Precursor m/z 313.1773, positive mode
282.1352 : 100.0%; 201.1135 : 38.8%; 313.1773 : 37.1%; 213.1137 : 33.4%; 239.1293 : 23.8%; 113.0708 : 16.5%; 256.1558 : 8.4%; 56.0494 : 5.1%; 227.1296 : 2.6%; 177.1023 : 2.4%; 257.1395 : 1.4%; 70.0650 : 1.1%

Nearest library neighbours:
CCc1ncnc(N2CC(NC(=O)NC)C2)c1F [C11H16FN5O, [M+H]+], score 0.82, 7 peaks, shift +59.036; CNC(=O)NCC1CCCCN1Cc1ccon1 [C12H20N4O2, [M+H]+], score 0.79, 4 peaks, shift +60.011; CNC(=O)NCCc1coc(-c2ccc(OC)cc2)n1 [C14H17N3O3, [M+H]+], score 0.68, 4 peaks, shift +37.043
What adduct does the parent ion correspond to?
[M+H]+
What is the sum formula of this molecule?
C16H20N6O
Precursor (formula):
C16H21N6O+
Annotated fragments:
282.1352 C15H16N5O+; 239.1293 C14H15N4+; 213.1137 C12H13N4+; 201.1135 C11H13N4+; 113.0708 C5H9N2O+
Propose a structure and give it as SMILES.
CNC(=O)NC1CN(c2nc(-c3ccncc3)nc(C)c2C)C1
MS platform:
Orbitrap ID-X
Collision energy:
NCE 30%
